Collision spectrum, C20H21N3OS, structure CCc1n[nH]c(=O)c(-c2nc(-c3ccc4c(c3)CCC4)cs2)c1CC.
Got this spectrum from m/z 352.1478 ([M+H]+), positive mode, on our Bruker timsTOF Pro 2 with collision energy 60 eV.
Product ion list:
* 91.0544; 11% (C7H7+)
* 115.0546; 10% (C9H7+)
* 116.0619; 6% (C9H8+)
* 129.0700; 8%
* 131.0862; 33%
* 134.0192; 7%
* 141.0703; 28%
* 142.0778; 21%
* 147.0270; 100%
* 173.0426; 8%
* 174.0500; 14%
* 175.0573; 8%
* 178.0977; 8%
* 224.0533; 10%
* 252.0846; 14%
* 265.0804; 9%
Collision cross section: 186.5
